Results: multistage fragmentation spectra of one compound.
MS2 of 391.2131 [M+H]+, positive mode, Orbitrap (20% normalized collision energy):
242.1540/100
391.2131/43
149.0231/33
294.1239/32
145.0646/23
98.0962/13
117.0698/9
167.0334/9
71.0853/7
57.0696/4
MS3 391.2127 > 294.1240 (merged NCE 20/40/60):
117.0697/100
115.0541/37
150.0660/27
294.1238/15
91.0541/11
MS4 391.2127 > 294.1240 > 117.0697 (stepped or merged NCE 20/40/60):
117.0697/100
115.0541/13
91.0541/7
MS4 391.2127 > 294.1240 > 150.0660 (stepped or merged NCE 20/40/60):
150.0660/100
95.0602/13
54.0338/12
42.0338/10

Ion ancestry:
C23H27N4O2+ -(C6H11N)-> C17H16N3O2+ -(C8H7N3O2)-> C9H9+
C23H27N4O2+ -(C6H11N)-> C17H16N3O2+ -(C10H8O)-> C7H8N3O+
{"formula": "C23H26N4O2", "smiles": "Cc1cn2nc(OCC3CCN(C(=O)C4(c5ccccc5)CC4)CC3)ccc2n1"}
